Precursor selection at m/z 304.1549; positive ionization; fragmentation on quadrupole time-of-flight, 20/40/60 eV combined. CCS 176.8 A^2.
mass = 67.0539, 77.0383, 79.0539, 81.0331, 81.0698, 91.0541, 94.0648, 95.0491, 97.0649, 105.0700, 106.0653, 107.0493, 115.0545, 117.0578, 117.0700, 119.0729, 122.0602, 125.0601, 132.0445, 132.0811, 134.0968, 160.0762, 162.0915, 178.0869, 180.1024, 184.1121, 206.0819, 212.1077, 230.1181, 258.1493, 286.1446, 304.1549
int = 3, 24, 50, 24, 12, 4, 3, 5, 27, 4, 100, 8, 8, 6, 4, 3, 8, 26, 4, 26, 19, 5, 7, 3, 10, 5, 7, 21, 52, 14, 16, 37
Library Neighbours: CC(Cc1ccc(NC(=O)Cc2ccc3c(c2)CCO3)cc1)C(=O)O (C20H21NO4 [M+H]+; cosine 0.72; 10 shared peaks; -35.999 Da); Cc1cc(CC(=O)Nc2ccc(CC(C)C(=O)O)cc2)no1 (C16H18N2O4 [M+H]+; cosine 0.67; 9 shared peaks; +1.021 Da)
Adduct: [M+H]+
Neutral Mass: 303.1471
Formula: C17H21NO4
Precursor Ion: C17H22NO4+
Smiles: CC(Cc1ccc(NC(=O)C2CC3CCC2O3)cc1)C(=O)O
